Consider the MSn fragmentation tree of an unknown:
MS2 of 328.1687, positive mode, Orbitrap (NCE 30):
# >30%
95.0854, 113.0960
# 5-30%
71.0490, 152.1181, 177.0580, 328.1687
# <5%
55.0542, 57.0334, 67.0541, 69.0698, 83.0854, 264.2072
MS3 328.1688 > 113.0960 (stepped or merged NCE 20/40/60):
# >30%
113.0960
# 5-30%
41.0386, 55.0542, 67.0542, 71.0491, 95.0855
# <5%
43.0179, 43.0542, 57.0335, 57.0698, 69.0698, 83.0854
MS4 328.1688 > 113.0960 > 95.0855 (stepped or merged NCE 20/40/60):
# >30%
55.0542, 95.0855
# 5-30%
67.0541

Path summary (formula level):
C15H26N3O3S+ -(C8H13N3O2S)-> C7H13O+ -(H2O)-> C7H11+
Q: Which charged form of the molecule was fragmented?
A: [M+H]+
Q: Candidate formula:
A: C15H25N3O3S
Q: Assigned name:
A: 1-[2-(oxan-3-yl)ethanesulfonyl]-3-(1H-pyrazol-5-yl)piperidine
Q: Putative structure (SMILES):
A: O=S(=O)(CCC1CCCOC1)N1CCCC(c2ccn[nH]2)C1
